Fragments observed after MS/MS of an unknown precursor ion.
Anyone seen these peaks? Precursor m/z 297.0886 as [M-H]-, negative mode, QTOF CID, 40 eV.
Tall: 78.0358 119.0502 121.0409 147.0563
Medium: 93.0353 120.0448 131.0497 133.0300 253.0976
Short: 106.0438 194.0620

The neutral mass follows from [M-H]- as 297.0886 + 1.0073 = 298.0959 Da.
Candidate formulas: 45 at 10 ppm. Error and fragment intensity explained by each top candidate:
C9H14N8O2S -0.6 ppm, 100%
C16H14N2O4 +1.7 ppm, 99%
C13H15FN2O5 -2.1 ppm, 100%
C11H15ClN6O2 +4.6 ppm, 100%
Result: C16H14N2O4 (+1.7 ppm, RDBE 11). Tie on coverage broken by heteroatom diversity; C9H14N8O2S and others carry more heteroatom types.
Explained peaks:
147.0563 C8H7N2O-, loss of C8H6O3
121.0409 C6H5N2O-, loss of C10H8O3
119.0502 C8H7O-, loss of C8H6N2O3
93.0353 C6H5O-, loss of C10H8N2O3
78.0358 C5H4N-, loss of C11H9NO4
Q: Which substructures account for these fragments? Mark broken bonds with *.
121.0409 *NC(=O)c1ccc(*)nc1
119.0502 *COc1ccccc1C*
93.0353 *Oc1ccccc1*
78.0358 *c1ccc(*)nc1
Compound: O=C(NC1COc2ccccc2C1)c1ccc(C(=O)O)nc1; Formula: C16H14N2O4
